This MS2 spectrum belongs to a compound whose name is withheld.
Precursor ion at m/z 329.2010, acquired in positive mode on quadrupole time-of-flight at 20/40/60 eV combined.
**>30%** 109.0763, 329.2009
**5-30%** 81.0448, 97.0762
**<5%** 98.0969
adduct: [M+H]+
neutral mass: 328.1933
precursor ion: C15H29N4O2S+
fragments: 109.0763 C6H9N2+, 97.0762 C5H9N2+, 81.0448 C4H5N2+
formula: C15H28N4O2S
rdbe: 4
smiles: CCn1ccnc1CNC1CCN(S(=O)(=O)C(C)C)CC1C
